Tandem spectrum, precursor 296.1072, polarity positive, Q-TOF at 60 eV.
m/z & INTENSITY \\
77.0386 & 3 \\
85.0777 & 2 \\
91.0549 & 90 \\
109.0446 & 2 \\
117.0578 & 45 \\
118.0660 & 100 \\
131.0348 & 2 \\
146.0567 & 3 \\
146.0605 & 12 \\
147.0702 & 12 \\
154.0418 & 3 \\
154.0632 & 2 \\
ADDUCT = [M+H]+
FORMULA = C13H17N3O3S
SMILES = NC1CCN(S(=O)(=O)c2ccc3c(c2)C(=O)NCC3)C1
